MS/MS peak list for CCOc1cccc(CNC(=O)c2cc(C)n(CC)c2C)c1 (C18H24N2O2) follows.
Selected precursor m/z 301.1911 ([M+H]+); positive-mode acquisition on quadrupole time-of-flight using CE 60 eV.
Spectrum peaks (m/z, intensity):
>30% | 77.040 / 79.055 / 91.055 / 94.066 / 95.074 / 96.082 / 107.050
5-30% | 80.050 / 81.058 / 108.082 / 109.089 / 122.061 / 122.097 / 124.113 / 135.081 / 150.092
